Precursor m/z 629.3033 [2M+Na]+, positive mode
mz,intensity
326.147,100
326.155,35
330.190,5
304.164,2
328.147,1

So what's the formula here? C16H21N3O3
Which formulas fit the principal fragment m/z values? 326.147 C16H21N3NaO3+
Instrument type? Bruker timsTOF Pro 2
Energy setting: 20/40/60 eV combined
Collision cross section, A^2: 245.4
